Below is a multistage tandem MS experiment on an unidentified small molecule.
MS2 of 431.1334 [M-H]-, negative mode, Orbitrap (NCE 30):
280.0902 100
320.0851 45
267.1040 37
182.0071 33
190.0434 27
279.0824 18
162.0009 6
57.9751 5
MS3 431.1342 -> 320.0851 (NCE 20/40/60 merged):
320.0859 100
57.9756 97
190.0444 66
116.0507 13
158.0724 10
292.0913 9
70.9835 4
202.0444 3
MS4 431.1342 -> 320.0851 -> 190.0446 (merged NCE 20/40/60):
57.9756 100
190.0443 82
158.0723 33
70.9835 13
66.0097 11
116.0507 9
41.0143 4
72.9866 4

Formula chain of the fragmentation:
C24H20FN4OS- -(C6H6FN)-> C18H14N3OS- -(C9H6O)-> C9H8N3S-
Formula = C24H21FN4OS
Smiles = O=C(CSc1nnc(Cc2ccccc2)n1Cc1ccccc1)Nc1ccc(F)cc1
